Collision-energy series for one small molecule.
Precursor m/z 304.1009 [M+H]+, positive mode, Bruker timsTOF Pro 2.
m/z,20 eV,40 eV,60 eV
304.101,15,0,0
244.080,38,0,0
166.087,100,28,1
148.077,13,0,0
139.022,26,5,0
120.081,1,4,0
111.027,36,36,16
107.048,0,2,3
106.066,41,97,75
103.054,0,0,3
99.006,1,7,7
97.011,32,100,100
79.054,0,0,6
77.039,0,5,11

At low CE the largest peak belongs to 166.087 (C9H12NO2+); by high CE, 97.011 (C5H5S+) is largest.
1. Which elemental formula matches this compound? C16H17NO3S
2. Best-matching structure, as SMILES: O=C(O)CCc1ccc(NC(=O)CCc2ccsc2)cc1
3. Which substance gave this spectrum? 3-{4-[3-(thiophen-3-yl)propanamido]phenyl}propanoic acid
